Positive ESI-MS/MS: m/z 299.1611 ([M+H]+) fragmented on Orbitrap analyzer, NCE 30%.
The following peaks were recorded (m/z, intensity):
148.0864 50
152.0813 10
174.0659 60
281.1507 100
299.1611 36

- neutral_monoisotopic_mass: 298.1542
- What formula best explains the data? C15H18N6O
- Determine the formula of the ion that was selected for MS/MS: C15H19N6O+
- MS2 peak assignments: 281.1507 C15H17N6+; 174.0659 C9H8N3O+; 152.0813 C7H10N3O+; 148.0864 C8H10N3+
- Neutral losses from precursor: H2O (water) to 281.1507
- Output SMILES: Cc1nn(C)c2ncc(C(=O)Nc3cc(C(C)C)[nH]n3)cc12
